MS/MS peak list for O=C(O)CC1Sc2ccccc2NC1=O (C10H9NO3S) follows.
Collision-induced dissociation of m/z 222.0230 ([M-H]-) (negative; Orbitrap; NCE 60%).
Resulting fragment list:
30-100%: 124.022,134.007
5-30%: 41.998,57.975,83.991,109.011,123.015,158.007,160.022
0-5%: 41.003,56.980,102.035
